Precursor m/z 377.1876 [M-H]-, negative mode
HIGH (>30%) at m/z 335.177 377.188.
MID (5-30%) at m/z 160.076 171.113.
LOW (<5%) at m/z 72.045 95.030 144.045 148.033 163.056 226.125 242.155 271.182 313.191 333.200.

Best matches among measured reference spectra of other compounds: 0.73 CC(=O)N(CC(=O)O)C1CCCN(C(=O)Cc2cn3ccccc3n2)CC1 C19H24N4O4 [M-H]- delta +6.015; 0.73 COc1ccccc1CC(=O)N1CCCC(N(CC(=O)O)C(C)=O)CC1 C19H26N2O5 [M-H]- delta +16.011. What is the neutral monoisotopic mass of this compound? 378.1955. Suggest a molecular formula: C20H27FN2O4. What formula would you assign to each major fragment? 335.177 C18H24FN2O3-, 313.191 C19H25N2O2-, 171.113 C8H15N2O2-, 163.056 C10H8FO-, 160.076 C10H10NO-, 144.045 C9H6NO-. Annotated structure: CC(=O)N(CC(=O)O)C1CCCN(C(=O)CC(C)c2ccccc2F)CC1. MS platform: Bruker timsTOF Pro 2. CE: stepped 20/40/60 eV. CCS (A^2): 198.2.
